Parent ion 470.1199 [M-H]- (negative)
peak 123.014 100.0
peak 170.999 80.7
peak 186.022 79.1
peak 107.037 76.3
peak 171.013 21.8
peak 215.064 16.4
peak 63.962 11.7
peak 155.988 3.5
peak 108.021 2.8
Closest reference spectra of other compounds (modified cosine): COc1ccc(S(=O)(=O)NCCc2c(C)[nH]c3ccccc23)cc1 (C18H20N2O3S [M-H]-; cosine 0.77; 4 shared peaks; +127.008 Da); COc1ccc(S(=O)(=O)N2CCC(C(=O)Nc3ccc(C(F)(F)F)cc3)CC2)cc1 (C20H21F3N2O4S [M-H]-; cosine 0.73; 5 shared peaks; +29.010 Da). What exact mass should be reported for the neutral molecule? 471.1286. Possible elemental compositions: C14H31ClNO12P (-0.1 ppm), C23H25N3O4S2 (-3.1 ppm), C15H24ClF6N5OS (-4.8 ppm), C25H23ClFNO5 (+4.9 ppm); 162 CHNOPSFCl formulas within 5 ppm. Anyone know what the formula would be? C23H25N3O4S2. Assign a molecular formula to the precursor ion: C23H24N3O4S2-. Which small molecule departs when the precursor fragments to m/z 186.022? C16H16N2OS. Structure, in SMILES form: COc1ccc(S(=O)(=O)NCCCC(=O)Nc2ccc(Sc3ccc(N)cc3)cc2)cc1. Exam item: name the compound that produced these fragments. BI-6C9. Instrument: Orbitrap ID-X. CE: NCE 60.
